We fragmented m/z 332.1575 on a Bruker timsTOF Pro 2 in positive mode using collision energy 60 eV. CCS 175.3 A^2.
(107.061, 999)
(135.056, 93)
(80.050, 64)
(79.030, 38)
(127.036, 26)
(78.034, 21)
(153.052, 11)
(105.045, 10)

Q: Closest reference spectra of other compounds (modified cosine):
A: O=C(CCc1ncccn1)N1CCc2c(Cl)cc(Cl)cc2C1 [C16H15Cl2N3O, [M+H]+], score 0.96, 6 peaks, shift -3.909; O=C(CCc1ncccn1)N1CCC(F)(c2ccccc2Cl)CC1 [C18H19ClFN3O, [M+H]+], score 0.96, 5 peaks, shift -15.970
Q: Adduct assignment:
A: [M+H]+
Q: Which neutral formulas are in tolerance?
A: C12H27ClFN3O2S (+1.7 ppm), C18H19F2N3O (+1.8 ppm), C16H24F2NO2P (-3.2 ppm), C10H18FN9O3 (-4.3 ppm); 42 CHNOPSFCl formulas within 10 ppm
Q: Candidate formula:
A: C18H19F2N3O
Q: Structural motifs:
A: amide; benzene ring; piperidine; pyrimidine; aryl fluoride
Q: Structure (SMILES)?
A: c1cc(C2CCCCN2C(=O)CCc2ncccn2)c(F)cc1F
